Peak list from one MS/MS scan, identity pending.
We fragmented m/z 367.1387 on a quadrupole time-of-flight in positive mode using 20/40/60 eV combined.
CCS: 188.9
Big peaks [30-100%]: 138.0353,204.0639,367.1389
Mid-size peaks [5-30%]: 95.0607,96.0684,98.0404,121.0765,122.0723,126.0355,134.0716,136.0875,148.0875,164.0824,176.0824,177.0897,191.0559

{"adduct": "[M+H]+", "formula": "C17H17F3N4O2", "smiles": "Cc1c(-c2cc(CNc3ccc(F)cc3OCC(F)F)on2)cnn1C"}
